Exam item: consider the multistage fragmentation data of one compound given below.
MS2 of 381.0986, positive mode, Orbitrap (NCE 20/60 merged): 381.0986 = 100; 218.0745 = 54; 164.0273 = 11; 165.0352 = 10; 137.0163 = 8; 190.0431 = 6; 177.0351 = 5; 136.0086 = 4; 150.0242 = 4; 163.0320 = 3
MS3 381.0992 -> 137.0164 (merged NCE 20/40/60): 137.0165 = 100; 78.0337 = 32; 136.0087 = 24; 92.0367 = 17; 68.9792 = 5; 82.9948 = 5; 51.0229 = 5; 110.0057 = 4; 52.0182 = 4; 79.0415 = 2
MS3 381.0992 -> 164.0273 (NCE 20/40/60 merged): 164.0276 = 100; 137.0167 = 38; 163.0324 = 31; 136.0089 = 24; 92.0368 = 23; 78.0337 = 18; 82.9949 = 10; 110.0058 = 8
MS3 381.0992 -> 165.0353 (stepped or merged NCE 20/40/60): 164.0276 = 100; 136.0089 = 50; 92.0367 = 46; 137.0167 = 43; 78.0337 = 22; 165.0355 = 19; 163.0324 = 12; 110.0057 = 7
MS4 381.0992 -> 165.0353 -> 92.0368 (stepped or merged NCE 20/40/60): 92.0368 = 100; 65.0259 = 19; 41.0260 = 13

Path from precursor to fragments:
C17H16F3N4OS+ -(C11H11F3N2O)-> C6H5N2S+
C17H16F3N4OS+ -(C10H10F3NO)-> C7H6N3S+
C17H16F3N4OS+ -(C10H9F3NO)-> C7H7N3S+
ADDUCT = [M+H]+
FORMULA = C17H15F3N4OS
NAME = 2-[(1-{[1,3]thiazolo[4,5-c]pyridin-2-yl}pyrrolidin-3-yl)methoxy]-6-(trifluoromethyl)pyridine
SMILES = C1C(COc2cccc(C(F)(F)F)n2)CCN1c1nc2cnccc2s1
